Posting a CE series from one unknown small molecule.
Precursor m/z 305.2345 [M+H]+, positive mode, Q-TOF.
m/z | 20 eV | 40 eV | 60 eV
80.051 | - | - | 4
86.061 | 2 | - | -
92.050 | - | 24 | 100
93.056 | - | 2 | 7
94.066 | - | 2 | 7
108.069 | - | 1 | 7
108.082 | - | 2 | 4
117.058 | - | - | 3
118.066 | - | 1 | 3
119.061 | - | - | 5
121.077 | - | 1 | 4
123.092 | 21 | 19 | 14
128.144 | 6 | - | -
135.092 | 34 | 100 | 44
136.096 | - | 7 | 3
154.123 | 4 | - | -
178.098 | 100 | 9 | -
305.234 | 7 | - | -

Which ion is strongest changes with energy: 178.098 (C9H12N3O+) at the low end, 92.050 (C6H6N+) at the high end.
Deduce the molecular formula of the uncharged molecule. C17H28N4O. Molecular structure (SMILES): c1cnc(N(C)C)c(CNC(=O)N(CC2CCC2)C(C)C)c1.
